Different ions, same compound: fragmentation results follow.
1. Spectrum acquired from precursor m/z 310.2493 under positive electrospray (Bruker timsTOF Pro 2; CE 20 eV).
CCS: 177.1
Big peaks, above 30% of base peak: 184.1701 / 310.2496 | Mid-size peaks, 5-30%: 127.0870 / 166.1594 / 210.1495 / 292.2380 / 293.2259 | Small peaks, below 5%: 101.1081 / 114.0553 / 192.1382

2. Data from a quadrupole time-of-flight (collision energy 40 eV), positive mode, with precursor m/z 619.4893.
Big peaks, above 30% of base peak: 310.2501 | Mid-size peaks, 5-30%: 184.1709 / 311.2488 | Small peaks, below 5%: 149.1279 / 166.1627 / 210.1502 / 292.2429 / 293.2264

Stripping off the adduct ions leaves 309.2420 from 310.2493 as [M+H]+; 309.2410 from 619.4893 as [2M+H]+.
1. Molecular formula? C17H31N3O2
2. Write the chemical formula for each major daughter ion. from the [2M+H]+ precursor, 310.2501 C17H32N3O2+, 210.1502 C12H20NO2+, 184.1709 C11H22NO+
3. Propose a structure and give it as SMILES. CC1CCC(O)C(C2CCCN2C(=O)NCC2(N)CCC2)C1
4. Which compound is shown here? N-[(1-aminocyclobutyl)methyl]-2-(2-hydroxy-5-methylcyclohexyl)pyrrolidine-1-carboxamide
